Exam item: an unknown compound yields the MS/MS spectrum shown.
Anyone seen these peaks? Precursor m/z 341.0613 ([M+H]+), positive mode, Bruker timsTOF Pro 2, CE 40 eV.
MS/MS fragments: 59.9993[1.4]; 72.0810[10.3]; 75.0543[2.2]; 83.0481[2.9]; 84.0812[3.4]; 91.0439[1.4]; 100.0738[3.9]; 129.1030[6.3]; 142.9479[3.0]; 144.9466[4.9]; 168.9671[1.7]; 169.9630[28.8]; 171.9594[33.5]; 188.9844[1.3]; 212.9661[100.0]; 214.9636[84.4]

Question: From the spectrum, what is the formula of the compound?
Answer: C13H17BrN4O2
Question: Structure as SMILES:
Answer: Cc1nc(NC(=O)NCC(=O)NCC2CC2)ccc1Br
